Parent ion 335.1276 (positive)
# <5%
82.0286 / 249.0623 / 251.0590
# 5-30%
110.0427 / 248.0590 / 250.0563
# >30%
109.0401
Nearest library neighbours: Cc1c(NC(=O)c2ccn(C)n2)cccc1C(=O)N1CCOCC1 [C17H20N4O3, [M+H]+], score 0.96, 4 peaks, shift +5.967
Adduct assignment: [M+H]+
Candidate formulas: C16H19ClN4O2 (+2.0 ppm), C14H23FN2O2S2 (+5.5 ppm), C12H23N4O3PS (-7.6 ppm), C17H22N2OS2 (+8.9 ppm); 74 CHNOPSFCl formulas within 10 ppm
Suggest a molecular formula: C16H19ClN4O2
What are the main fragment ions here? 248.0590 C12H11ClN3O+, 109.0401 C5H5N2O+
RDBE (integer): 9
Canonical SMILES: Cn1cc(C(=O)Nc2ccc(CN3CCOCC3)c(Cl)c2)cn1
What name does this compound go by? N-{3-chloro-4-[(morpholin-4-yl)methyl]phenyl}-1-methyl-1H-pyrazole-4-carboxamide
Instrument: Bruker timsTOF Pro 2
Collision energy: 20/40/60 eV combined
Collision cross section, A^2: 183.8
